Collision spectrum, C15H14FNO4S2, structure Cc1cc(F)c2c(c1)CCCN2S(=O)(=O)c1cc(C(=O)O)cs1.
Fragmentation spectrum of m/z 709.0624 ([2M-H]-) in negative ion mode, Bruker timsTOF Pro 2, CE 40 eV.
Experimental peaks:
80.9810 22
164.0878 45 C10H11FN-
226.0691 5
228.0502 100 C10H11FNO2S-
246.0774 3
Ion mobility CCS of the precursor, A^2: 243.7
